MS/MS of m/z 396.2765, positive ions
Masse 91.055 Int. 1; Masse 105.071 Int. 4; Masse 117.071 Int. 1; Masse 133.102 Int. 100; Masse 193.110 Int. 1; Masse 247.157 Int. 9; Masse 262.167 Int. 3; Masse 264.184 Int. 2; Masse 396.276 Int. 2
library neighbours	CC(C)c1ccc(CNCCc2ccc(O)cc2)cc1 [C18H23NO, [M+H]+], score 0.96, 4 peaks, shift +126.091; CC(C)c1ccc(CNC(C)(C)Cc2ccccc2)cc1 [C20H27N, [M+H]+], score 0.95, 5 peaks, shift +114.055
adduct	[M+H]+
formula	C23H33N5O
fragments	262.167 C13H20N5O+, 247.157 C13H19N4O+, 133.102 C10H13+, 105.071 C8H9+
smiles	Cc1cc(C)c(CNC2CCCN(c3cc(N4CCOCC4)ncn3)C2)c(C)c1
instrument	Bruker timsTOF Pro 2
collision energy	40 eV
ccs	201.4
